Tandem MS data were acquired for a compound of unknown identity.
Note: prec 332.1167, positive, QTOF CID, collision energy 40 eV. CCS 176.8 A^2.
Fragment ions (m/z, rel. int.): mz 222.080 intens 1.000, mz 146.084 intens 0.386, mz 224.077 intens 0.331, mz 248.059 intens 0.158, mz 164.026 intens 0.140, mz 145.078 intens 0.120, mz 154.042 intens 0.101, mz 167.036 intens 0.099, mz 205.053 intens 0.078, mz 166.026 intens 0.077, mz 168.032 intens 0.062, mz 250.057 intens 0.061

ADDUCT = [M+H]+
NEUTRAL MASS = 331.1088
PRECURSOR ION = C17H19ClN3O2+
FRAGMENTS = 248.059 C12H11ClN3O+; 222.080 C11H13ClN3+; 205.053 C11H10ClN2+
FORMULA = C17H18ClN3O2
RDBE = 10
GROUPS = amide; benzene ring; pyrazole; aryl chloride; alkyne
SMILES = C#CCOCCC(=O)Nc1c(C)c(C)nn1-c1ccc(Cl)cc1
